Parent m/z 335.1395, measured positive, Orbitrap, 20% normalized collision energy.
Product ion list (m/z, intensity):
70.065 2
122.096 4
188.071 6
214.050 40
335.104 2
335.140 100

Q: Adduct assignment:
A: [M+H]+
Q: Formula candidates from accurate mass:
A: C13H23F4O3P (+0.4 ppm), C20H18N2O3 (+1.4 ppm), C18H23O4P (-3.5 ppm); 32 CHNOPSFCl formulas within 5 ppm
Q: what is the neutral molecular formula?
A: C20H18N2O3
Q: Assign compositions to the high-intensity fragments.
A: 214.050 C12H8NO3+; 188.071 C11H10NO2+; 122.096 C8H12N+
Q: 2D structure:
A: Cc1cc(C)cc(NC(=O)c2ccc(NC(=O)c3ccco3)cc2)c1
Q: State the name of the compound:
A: N-{4-[(3,5-dimethylanilino)carbonyl]phenyl}-2-furamide
